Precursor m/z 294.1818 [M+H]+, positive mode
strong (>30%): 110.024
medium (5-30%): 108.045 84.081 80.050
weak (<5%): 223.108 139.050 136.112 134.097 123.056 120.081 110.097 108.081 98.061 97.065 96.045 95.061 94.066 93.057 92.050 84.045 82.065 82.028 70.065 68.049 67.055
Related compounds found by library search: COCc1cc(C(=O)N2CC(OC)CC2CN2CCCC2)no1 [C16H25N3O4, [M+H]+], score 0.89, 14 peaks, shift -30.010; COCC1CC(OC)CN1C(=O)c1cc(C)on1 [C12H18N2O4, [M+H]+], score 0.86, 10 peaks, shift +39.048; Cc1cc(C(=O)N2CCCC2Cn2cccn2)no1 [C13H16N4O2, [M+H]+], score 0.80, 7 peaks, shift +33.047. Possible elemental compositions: C15H23N3O3 (+2.0 ppm), C9H24N7O2P (+5.5 ppm), C13H20FN7 (-6.5 ppm); 13 CHNOPSFCl formulas within 10 ppm. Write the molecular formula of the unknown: C15H23N3O3. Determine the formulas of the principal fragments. 110.024 C5H4NO2+; 108.045 C6H6NO+; 80.050 C5H6N+. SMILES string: COC1CC(CN2CCCC2)N(C(=O)c2cc(C)on2)C1. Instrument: Bruker timsTOF Pro 2. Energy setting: 60 eV. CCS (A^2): 169.5.
